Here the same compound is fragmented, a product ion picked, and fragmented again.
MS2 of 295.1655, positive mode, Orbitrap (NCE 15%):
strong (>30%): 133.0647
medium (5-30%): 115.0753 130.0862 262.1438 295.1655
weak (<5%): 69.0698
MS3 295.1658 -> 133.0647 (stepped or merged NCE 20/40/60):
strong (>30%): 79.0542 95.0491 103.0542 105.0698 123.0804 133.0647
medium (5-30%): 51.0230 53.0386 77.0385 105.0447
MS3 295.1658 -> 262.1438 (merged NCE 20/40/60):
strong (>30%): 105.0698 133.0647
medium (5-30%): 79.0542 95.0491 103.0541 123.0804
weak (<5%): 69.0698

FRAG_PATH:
C15H23N2O4+ -(C6H14N2O3)-> C9H9O+
C15H23N2O4+ -(H3NO)-> C15H20NO3+
Which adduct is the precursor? [M+H]+. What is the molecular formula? C15H22N2O4. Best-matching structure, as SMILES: Cc1cc(C)cc(C(=O)NOCCCCCC(=O)NO)c1.
